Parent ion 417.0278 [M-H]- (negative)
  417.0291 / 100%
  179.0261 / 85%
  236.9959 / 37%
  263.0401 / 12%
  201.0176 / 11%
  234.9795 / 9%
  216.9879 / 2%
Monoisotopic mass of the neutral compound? 418.0354
Formula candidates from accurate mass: C20H13ClF2N2O2S (-0.9 ppm), C14H14F4O8S (+1.3 ppm), C13H16Cl2N8S2 (+8.2 ppm), C11H18ClF3O9S (+9.2 ppm); 318 CHNOPSFCl formulas within 10 ppm
Formula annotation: C20H13ClF2N2O2S
Which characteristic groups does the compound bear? amide, benzene ring, aryl fluoride, aryl chloride
Which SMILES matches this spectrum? NC(=O)c1cc(NC(=O)c2c(F)cccc2Sc2ccc(Cl)cc2)ccc1F
Instrument: Bruker timsTOF Pro 2
Energy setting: 20 eV
CCS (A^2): 195.4
